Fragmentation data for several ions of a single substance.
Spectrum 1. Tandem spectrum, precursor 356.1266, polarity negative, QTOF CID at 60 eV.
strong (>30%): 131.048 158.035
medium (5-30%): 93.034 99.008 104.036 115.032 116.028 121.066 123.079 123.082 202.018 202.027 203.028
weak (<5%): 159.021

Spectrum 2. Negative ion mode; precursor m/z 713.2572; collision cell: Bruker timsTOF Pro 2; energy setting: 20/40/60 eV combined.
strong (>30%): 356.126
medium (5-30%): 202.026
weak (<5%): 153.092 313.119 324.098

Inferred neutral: 357.1339 from 356.1266 as [M-H]-, 357.1322 from 713.2572 as [2M-H]-
{"formula": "C18H19N3O5", "fragments": "from the [M-H]- precursor, 159.021 C8H3N2O2-; 123.082 C8H11O-; 121.066 C8H9O-; 115.032 C7H3N2-", "smiles": "COC(=O)C1(C(=O)Nc2cccc(-c3noc(=O)[nH]3)c2)CC2(CCC2)C1", "name": "methyl 2-{[3-(5-oxo-4,5-dihydro-1,2,4-oxadiazol-3-yl)phenyl]carbamoyl}spiro[3.3]heptane-2-carboxylate"}
